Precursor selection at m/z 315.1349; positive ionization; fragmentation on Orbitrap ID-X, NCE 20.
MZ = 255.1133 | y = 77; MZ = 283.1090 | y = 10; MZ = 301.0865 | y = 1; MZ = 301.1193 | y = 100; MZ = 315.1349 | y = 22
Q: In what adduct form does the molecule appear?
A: [M+H]+
Q: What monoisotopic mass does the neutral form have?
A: 314.1267
Q: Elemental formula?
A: C17H18N2O4
Q: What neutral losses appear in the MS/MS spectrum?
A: CH4O (methanol) to 283.1090
Q: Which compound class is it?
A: Indoles and derivatives / Pyridoindoles
Q: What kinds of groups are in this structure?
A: ester; methoxy; benzene ring; pyridine; indole
Q: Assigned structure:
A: CCc1c(C(=O)OC)ncc2[nH]c3cc(OC)c(OC)cc3c12
Q: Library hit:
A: DMCM
